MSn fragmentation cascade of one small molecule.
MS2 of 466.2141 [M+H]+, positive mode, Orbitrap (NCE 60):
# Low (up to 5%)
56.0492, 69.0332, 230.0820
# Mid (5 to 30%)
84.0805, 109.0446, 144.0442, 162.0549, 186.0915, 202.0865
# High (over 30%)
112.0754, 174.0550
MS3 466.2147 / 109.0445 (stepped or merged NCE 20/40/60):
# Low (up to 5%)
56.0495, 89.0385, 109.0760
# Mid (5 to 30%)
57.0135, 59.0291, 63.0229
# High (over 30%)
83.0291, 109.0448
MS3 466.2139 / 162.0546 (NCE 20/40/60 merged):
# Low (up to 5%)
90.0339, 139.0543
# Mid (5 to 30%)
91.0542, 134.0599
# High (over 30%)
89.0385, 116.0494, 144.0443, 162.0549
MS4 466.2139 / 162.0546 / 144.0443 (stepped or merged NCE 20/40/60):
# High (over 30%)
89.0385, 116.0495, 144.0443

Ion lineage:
C26H29FN3O4+, minus C19H23N3O4 gives C7H6F+
C26H29FN3O4+, minus C17H21FN2O2 gives C9H8NO2+, minus H2O gives C9H6NO+
{"formula": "C26H28FN3O4", "smiles": "Cc1ccc2c(c1)C(=O)N(CCCC(=O)N1CCC(C(=O)NCc3ccc(F)cc3)CC1)C2=O"}
